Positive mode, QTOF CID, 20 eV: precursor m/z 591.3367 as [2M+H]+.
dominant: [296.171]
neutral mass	295.1644
formula	C13H21N5O3
